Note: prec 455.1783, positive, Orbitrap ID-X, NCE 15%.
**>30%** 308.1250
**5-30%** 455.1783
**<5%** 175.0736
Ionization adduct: [M+H]+. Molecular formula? C20H22N8O5. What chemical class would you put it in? Organic acids and derivatives > Carboxylic acids and derivatives > Amino acids, peptides, and analogues. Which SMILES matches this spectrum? CN(Cc1cnc2nc(N)nc(N)c2n1)c1ccc(C(=O)NC(CCC(=O)O)C(=O)O)cc1. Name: methotrexate.
